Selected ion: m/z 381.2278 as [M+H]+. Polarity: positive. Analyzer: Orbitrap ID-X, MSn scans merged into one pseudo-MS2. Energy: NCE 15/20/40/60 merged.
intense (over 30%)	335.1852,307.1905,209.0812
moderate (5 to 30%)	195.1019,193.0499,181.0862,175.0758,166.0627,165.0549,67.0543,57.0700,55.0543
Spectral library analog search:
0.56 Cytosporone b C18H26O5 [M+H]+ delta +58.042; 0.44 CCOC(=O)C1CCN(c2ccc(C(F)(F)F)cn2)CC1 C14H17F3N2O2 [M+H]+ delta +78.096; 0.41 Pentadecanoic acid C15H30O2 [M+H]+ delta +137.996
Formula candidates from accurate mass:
C17H29ClN8 (+0.4 ppm), C18H33FO7 (-1.3 ppm), C21H32O6 (+1.7 ppm), C19H37FO2S2 (-3.6 ppm), C16H34Cl2N6 (-4.4 ppm); 23 CHNOPSFCl formulas within 5 ppm
Give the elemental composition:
C21H32O6
Class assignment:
Organic oxygen compounds > Organooxygen compounds > Carbonyl compounds
Output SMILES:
CCCCCCCC(=O)c1cc(OC)c(OC)c(OC)c1CC(=O)OCC
Title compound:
Ethyl 2-(2,3,4-trimethoxy-6-(1-octanoyl)phenyl)acetate
